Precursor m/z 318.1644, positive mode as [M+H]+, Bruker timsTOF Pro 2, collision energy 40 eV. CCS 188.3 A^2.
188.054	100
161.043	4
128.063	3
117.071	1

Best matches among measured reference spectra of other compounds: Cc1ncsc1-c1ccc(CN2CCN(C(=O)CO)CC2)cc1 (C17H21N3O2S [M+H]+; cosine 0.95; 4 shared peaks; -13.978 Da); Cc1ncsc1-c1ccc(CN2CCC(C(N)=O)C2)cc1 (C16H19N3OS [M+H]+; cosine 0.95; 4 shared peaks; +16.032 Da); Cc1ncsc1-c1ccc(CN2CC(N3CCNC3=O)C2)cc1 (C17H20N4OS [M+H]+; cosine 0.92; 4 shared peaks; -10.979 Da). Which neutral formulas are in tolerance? C12H26F2NO4P (+1.2 ppm), C17H23N3OS (+3.0 ppm), C9H19F4N7O (-5.0 ppm), C14H21F2N3O3 (+6.4 ppm), C17H20FN3O2 (+10.0 ppm); 32 CHNOPSFCl formulas within 10 ppm. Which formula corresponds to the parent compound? C17H23N3OS. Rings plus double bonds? 8. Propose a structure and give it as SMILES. Cc1ncsc1-c1ccc(CN2CCN(CCO)CC2)cc1.
